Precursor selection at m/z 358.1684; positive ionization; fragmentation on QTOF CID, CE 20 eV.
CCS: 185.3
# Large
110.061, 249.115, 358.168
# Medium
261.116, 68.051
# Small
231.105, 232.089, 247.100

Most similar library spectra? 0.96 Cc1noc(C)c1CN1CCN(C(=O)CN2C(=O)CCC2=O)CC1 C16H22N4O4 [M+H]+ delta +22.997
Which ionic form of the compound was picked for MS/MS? [M+H]+
Chemical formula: C18H20FN5O2
Formula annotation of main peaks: 261.116 C13H14FN4O+; 249.115 C12H14FN4O+; 110.061 C6H8NO+
Can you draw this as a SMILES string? Cc1noc(C)c1CN1CC(F)CC1CNC(=O)c1ccc(C#N)cn1
